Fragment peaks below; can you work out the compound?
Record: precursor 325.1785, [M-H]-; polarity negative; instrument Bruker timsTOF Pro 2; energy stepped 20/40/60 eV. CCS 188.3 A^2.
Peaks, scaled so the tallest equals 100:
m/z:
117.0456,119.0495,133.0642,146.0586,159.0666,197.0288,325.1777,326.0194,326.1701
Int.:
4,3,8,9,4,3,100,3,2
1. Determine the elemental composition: C17H22N6O
2. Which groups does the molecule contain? aniline nitrogen; nitrile; pyrazole
3. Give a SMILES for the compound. CCn1cc(C2OCCC2CNc2[nH]nc(C3CC3)c2C#N)cn1
